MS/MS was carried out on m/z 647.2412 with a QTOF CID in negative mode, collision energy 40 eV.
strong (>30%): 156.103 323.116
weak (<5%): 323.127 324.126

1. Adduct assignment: [2M-H]-
2. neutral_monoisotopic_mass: 324.1241
3. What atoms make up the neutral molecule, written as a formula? C16H21ClN2O3
4. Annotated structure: O=C(O)CCC1CCCCN1C(=O)NCc1cccc(Cl)c1
5. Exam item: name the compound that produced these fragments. 3-(1-{[(3-chlorophenyl)methyl]carbamoyl}piperidin-2-yl)propanoic acid
